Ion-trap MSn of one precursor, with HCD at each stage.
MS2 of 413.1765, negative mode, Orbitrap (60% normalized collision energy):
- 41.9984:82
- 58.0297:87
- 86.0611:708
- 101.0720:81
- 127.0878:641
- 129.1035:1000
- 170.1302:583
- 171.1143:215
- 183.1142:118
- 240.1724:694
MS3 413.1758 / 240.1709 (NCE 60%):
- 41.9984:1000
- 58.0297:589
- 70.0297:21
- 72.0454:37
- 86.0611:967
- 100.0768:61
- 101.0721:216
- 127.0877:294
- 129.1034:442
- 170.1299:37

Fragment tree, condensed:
C19H27ClFN4O3-, minus C7H5ClFNO gives C12H22N3O2-
adduct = [M+Cl]-
formula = C19H27FN4O3
smiles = CC(C)C(=O)NCCNC(=O)C1CCCN(C(=O)Nc2ccccc2F)C1
